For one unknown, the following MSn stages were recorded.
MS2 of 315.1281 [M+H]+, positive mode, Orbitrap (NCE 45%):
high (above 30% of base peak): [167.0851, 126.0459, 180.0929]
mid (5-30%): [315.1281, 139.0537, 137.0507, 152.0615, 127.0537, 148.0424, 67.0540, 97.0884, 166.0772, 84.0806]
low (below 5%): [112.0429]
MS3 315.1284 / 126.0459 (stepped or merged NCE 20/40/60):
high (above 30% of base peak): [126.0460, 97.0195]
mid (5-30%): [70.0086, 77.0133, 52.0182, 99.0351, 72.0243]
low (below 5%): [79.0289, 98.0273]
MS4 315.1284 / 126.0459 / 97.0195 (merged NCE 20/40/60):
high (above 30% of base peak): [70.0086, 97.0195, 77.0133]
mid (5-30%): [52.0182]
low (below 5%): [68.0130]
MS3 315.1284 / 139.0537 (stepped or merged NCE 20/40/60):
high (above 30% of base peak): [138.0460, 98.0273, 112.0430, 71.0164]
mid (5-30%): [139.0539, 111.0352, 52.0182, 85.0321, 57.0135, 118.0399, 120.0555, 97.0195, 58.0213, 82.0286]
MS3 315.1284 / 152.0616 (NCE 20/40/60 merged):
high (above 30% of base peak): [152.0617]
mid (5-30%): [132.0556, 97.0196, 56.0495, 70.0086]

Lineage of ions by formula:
C13H20FN4O2S+, minus C8H15NO2S gives C5H5FN3+, minus CH3N gives C4H2FN2+
C13H20FN4O2S+, minus C6H13NO2S gives C7H7FN3+
- Which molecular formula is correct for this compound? C13H19FN4O2S
- Structure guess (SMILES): C1(N(C)S(=O)(=O)C2CC2)CCCN(c2ncncc2F)C1
